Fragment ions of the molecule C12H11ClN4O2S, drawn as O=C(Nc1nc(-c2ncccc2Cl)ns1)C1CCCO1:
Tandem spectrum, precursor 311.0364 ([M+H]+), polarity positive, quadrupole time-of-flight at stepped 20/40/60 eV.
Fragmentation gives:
71.0502 10
75.0020 2
111.9954 2
139.0063 29
170.9785 19
213.0003 100
311.0371 100
Collision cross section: 167.7
